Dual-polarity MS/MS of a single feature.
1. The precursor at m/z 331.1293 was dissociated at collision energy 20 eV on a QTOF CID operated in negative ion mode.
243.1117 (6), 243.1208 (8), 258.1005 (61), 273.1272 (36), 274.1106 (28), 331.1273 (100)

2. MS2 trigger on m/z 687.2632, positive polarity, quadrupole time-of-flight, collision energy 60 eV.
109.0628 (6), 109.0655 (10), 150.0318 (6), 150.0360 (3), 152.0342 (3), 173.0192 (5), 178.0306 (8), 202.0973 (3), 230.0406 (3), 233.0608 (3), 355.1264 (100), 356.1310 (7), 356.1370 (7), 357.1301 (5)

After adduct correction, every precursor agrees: 332.1366 from 331.1293 as [M-H]-, 332.1370 from 687.2632 as [2M+Na]+.
{"formula": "C17H20N2O5", "fragments": "from the [2M+Na]+ precursor, 355.1264 C17H20N2NaO5+, 109.0655 C7H9O+", "smiles": "COc1cc(C(=O)NC(C)Cc2ccco2)ccc1OCC(N)=O", "name": "4-(carbamoylmethoxy)-N-[1-(furan-2-yl)propan-2-yl]-3-methoxybenzamide"}
